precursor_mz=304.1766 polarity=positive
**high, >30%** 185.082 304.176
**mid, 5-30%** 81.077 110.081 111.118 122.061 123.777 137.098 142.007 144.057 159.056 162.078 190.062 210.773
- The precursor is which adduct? [M+H]+
- Formula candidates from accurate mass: C15H21N5O2 (-0.7 ppm), C15H29NOS2 (+0.9 ppm), C14H25NO6 (+3.7 ppm), C14H26ClN3O2 (-6.7 ppm); 14 CHNOPSFCl formulas within 10 ppm
- So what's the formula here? C15H21N5O2
- Major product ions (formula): 190.062 C9H8N3O2+; 162.078 C7H8N5+; 159.056 C9H7N2O+; 144.057 C8H6N3+
- Name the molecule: 4-(6-{7-hydroxy-5-azaspiro[2.4]heptan-5-yl}pyrimidin-4-yl)-1-methylpiperazin-2-one
- Identify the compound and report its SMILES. CN1CCN(c2cc(N3CC(O)C4(CC4)C3)ncn2)CC1=O
- MS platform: Bruker timsTOF Pro 2
- Energy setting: 20/40/60 eV combined
- CCS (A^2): 200.7
